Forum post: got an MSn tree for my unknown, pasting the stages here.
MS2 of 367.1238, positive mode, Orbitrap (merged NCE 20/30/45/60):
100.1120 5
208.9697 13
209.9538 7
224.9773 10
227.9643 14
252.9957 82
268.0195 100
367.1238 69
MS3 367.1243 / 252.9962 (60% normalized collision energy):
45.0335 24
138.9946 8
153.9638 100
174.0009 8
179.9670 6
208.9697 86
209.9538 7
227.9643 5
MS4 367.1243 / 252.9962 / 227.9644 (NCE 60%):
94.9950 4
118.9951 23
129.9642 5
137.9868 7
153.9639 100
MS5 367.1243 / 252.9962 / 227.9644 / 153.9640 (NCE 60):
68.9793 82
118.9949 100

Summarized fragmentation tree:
C18H24ClN2O2S+, minus C7H16N gives C11H8ClNO2S+
1. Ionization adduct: [M+H]+
2. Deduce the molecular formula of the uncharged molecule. C18H23ClN2O2S
3. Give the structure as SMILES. COc1c(C(=O)NCCN2CCCCC2C)sc2cc(Cl)ccc12
